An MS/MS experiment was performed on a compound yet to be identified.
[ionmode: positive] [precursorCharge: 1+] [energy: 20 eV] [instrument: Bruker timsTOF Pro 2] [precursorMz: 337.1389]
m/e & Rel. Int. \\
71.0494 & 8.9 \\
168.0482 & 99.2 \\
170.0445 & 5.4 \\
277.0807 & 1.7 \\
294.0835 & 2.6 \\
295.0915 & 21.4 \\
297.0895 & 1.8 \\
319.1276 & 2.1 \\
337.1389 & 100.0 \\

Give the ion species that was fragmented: [M+H]+. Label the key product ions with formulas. 295.0915 C14H16FN2O2S+; 168.0482 C8H10NOS+; 71.0494 C4H7O+. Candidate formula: C17H21FN2O2S. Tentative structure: CC(C)Oc1ccc(F)cc1NCc1csc(C2CCCO2)n1. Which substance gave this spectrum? 5-fluoro-N-{[2-(oxolan-2-yl)-1,3-thiazol-4-yl]methyl}-2-(propan-2-yloxy)aniline.
